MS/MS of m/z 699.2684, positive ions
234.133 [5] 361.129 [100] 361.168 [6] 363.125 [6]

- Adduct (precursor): [2M+Na]+
- Molecular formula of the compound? C17H23ClN2O3
- Formula, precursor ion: C34H46Cl2N4NaO6+
- Formula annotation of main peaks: 361.129 C17H23ClN2NaO3+
- Instrument: Bruker timsTOF Pro 2
- Collision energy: 60 eV
- Collision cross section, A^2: 277.4
